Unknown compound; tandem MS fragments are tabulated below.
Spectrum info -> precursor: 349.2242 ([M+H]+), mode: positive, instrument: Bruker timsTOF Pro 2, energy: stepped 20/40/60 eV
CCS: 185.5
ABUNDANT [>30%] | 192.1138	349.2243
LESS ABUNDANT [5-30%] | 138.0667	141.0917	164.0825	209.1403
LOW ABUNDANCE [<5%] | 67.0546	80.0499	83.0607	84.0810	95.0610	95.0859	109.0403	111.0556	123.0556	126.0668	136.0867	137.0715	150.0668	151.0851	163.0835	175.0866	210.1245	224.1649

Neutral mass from [M+H]+: 349.2242 - 1.0073 = 348.2169 Da.
At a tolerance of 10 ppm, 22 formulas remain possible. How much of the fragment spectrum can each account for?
C18H28N4O3 +2.2 ppm, 100%
C16H33N2O4P -2.5 ppm, 95%
C11H25FN10O2 +6.7 ppm, 98%
C14H24N10O +10.0 ppm, 96%
Coverage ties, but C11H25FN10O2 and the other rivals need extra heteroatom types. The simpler C18H28N4O3 is right (+2.2 ppm; RDBE 7).
Product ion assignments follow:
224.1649 C13H22NO2+, loss of C5H7N3O
209.1403 C10H17N4O+, loss of C8H12O2
192.1138 C10H14N3O+, loss of C8H15NO2
164.0825 C8H10N3O+, loss of C10H19NO2
141.0917 C8H13O2+, loss of C10H16N4O
138.0667 C6H8N3O+, loss of C12H21NO2
126.0668 C5H8N3O+, loss of C13H21NO2
111.0556 C5H7N2O+, loss of C13H22N2O2
84.0810 C5H10N+, loss of C13H19N3O3; tetrahydropyridinium (piperidine type)
This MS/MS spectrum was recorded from CCC1CC(C(=O)NC2CCCN(c3nccn(C)c3=O)C2)CCO1, which has the formula C18H28N4O3.
